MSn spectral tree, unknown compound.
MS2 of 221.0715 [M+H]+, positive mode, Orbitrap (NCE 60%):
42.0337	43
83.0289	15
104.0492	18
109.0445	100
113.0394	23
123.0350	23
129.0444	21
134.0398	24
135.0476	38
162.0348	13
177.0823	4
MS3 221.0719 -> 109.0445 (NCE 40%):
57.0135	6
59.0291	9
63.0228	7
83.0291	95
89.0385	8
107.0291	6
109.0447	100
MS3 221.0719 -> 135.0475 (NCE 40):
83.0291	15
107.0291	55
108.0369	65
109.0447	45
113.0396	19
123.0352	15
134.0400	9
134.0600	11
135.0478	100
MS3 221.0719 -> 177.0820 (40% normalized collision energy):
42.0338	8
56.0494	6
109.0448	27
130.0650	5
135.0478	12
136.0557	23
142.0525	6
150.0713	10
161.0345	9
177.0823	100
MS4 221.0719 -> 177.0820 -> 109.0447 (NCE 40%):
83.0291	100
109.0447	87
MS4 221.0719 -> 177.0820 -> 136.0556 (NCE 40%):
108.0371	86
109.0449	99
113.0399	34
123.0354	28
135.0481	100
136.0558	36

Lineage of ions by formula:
C11H10FN2O2+ -(CO2)-> C10H10FN2+ -(C2H3N)-> C8H7FN+
Question: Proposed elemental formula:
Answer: C11H9FN2O2
Question: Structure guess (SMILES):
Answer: n1(-c2ccc(F)cc2)cc(C(=O)O)c(C)n1
